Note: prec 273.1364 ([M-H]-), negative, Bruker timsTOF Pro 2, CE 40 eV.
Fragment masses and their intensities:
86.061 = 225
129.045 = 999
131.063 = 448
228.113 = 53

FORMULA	C14H18N4O2
FRAGMENTS	228.113 C13H14N3O-, 131.063 C8H7N2-, 129.045 C8H5N2-, 86.061 C4H8NO-
RDBE	8
SMILES	O=C(N)C(C)(C)CNC(=O)Cc1c[nH]c2ncccc12
